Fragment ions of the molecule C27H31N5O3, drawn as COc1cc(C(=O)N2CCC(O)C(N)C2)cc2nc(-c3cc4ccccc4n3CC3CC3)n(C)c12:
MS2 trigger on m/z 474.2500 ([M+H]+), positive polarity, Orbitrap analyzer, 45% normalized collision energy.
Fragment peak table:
'55.0543' '3', '162.0789' '9', '169.0888' '14', '188.0945' '4', '189.0661' '3', '304.1085' '32', '330.1604' '5', '358.1549' '100'
